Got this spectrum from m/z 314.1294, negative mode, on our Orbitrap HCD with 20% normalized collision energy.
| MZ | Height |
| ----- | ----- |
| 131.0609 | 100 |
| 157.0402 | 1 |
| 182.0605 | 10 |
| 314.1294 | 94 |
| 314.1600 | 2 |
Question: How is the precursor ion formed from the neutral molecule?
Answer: [M-H]-
Question: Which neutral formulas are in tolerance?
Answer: C12H27ClNO4P (+0.2 ppm), C10H23F2N5S2 (+1.2 ppm), C20H17N3O (-1.5 ppm), C10H26N3O4PS (-4.7 ppm); 17 CHNOPSFCl formulas within 5 ppm
Question: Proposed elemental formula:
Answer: C20H17N3O
Question: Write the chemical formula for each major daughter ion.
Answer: 182.0605 C12H8NO-; 131.0609 C8H7N2-
Question: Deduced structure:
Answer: O=C(CCc1ccc2ccccc2n1)Nc1cccc2cc[nH]c12
